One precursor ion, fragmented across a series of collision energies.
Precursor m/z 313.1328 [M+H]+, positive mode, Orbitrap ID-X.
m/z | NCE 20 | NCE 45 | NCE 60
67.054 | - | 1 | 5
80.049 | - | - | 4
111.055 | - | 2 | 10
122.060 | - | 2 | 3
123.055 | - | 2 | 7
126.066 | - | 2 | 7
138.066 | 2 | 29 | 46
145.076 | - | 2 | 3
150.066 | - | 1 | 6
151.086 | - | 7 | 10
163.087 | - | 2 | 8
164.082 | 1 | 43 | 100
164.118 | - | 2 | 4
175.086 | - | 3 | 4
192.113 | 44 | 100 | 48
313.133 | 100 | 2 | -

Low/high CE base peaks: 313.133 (C13H21N4O3S+) / 164.082 (C8H10N3O+).
Question: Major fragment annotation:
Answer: 192.113 C10H14N3O+; 164.082 C8H10N3O+; 151.086 C8H11N2O+; 138.066 C6H8N3O+
Question: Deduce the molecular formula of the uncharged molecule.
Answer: C13H20N4O3S
Question: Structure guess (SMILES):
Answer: Cn1ccnc(N2CCCC(NS(=O)(=O)C3CC3)C2)c1=O
